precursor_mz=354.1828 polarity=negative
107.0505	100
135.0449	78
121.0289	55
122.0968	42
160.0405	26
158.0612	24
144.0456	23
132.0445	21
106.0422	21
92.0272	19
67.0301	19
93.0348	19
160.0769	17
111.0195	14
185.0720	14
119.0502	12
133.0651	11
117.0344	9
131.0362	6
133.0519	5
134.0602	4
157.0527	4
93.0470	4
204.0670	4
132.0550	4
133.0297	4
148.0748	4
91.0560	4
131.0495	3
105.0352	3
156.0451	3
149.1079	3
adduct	[M-H]-
neutral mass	355.1896
formula	C20H25N3O3
smiles	O=C(c1ccn(C2CCCCC2)n1)N1CCOC(c2cccc(O)c2)C1
instrument	Bruker timsTOF Pro 2
collision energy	60 eV
ccs	183.6
